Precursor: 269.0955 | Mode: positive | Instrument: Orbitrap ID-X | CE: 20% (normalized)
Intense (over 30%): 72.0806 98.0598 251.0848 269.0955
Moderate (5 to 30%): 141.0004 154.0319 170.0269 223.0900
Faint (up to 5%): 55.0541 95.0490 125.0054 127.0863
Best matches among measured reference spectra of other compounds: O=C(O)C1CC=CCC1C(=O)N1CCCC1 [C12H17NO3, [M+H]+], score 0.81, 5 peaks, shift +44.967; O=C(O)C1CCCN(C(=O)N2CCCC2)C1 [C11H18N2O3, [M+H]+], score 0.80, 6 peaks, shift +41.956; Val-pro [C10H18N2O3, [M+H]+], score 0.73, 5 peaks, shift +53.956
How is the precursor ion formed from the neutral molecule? [M+H]+
Which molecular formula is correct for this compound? C12H16N2O3S
Which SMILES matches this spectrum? O=C(CNS(=O)(=O)c1ccccc1)N1CCCC1
